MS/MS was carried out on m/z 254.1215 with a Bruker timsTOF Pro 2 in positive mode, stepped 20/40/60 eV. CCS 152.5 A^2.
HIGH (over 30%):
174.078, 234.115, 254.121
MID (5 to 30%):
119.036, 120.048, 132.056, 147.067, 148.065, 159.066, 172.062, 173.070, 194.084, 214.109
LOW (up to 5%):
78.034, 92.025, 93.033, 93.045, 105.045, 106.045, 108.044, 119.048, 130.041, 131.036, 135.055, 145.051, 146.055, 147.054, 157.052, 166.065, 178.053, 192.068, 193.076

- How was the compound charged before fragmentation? [M+H]+
- Exact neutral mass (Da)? 253.1139
- Formula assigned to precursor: C11H14F2N5+
- Identify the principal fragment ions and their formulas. 234.115 C11H13FN5+; 214.109 C11H12N5+; 174.078 C8H8N5+
- Which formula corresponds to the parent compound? C11H13F2N5
- What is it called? 9-cyclopropyl-N-(2,2-difluoropropyl)-9H-purin-6-amine
- Deduced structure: CC(F)(F)CNc1ncnc2c1ncn2C1CC1
